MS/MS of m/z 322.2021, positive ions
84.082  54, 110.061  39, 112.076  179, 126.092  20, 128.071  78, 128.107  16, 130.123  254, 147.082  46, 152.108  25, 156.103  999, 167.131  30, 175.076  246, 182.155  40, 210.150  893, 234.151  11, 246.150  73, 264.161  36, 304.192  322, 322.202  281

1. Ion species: [M+H]+
2. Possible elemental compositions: C11H27N7O2S (+0.4 ppm), C19H23N5 (-1.6 ppm), C18H27NO4 (+2.5 ppm); 15 CHNOPSFCl formulas within 10 ppm
3. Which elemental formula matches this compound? C18H27NO4
4. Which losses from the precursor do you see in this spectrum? H2O (water) to 304.192
5. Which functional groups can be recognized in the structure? amide, alcohol, benzene ring, pyrrolidine
6. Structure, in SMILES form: CC(C)(O)C(Oc1ccccc1)C(=O)N1CCC(COCC)C1
7. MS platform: Bruker timsTOF Pro 2
8. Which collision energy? 20 eV
9. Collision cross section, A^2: 172.1
